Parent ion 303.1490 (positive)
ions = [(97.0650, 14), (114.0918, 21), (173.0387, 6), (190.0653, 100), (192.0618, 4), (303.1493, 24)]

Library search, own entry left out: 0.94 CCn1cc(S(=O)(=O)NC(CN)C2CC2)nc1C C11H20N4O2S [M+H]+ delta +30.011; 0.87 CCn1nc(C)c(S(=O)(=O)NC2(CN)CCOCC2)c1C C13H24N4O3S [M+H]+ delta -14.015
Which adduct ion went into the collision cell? [M+H]+
Based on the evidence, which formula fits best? C12H22N4O3S
Connectivity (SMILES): CC(C)n1cnc(S(=O)(=O)NC2(CN)CCOCC2)c1
Assigned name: N-[4-(aminomethyl)oxan-4-yl]-1-(propan-2-yl)-1H-imidazole-4-sulfonamide
Which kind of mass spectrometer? Bruker timsTOF Pro 2
CE: 20 eV
CCS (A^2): 170.9
